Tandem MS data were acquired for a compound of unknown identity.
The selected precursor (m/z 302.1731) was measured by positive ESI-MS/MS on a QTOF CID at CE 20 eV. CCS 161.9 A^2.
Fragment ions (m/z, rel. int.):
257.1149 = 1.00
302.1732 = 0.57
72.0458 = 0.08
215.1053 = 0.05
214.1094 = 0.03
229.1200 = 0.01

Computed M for [M+H]+: 302.1731 - 1.0073 = 301.1658
formula_candidates=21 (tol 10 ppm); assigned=C14H19N7O; error=+2.4 ppm; rdbe=9
Major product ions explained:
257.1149 C12H13N6O+, loss of dimethylamine or ethylamine (C2H7N)
215.1053 C10H11N6+, loss of C4H9NO
214.1094 C11H12N5+, loss of C3H8N2O
72.0458 C3H6NO+, loss of C11H14N6
Which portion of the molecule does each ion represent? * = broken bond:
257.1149 *C(=O)N1CCN(c2cncc(-n3cccn3)n2)CC1
214.1094 *CCN(CC*)c1cncc(-n2cccn2)n1
72.0458 *C(=O)N(C)C
Formula C14H19N7O - structure CN(C)C(=O)N1CCN(c2cncc(-n3cccn3)n2)CC1.
